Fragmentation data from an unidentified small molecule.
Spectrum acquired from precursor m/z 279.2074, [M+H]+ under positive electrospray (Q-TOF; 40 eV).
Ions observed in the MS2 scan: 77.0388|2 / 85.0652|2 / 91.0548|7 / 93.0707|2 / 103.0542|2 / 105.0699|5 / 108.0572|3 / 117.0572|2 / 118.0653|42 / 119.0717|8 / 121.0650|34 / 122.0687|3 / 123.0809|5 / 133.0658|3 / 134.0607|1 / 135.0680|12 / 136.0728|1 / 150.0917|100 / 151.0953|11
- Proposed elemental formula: C16H26N2O2
- Annotated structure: CCCCC(=O)NCC(c1ccccc1OC)N(C)C
